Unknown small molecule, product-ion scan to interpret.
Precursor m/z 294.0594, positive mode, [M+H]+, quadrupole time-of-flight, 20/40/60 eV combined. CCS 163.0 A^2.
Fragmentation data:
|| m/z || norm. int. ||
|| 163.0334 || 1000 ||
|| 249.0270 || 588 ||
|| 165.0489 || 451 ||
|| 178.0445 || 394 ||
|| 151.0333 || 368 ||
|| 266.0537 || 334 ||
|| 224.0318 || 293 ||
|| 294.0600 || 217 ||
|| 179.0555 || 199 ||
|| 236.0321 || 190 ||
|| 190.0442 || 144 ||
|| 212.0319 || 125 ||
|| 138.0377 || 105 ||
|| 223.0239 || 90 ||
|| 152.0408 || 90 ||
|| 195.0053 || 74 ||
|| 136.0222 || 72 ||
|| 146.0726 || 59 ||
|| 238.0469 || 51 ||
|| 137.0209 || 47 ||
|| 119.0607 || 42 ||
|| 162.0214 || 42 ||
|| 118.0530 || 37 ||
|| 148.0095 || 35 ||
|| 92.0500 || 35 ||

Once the [M+H]+ adduct is accounted for, M = 294.0594 - 1.0073 = 293.0521 Da.
Filtering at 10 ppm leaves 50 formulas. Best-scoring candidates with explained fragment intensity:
C6H14ClF2N5O2S -1.2 ppm, 90%
C10H11N7S2 +1.3 ppm, 94%
C7H12FN7OS2 -2.6 ppm, 92%
C9H13ClFN5OS +2.7 ppm, 91%
C8H13FN5O2PS +3.3 ppm, 94%
Parsimony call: C10H11N7S2 (+1.3 ppm, RDBE 9) beats C8H13FN5O2PS, which covers the fragments equally but needs more heteroatom kinds.
Key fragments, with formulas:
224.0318 C9H10N3S2+, loss of CH2N4
223.0239 C9H9N3S2+, loss of CH3N4
212.0319 C8H10N3S2+, loss of C2H2N4
195.0053 C8H7N2S2+, loss of C2H5N5
178.0445 C8H8N3S+, loss of C2H4N4S
165.0489 C8H9N2S+, loss of C2H3N5S
163.0334 C8H7N2S+, loss of C2H5N5S
148.0095 C7H4N2S+, loss of C3H8N5S
Formula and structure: C10H11N7S2; Cc1sc2nc(SCc3nnn[nH]3)nc(N)c2c1C
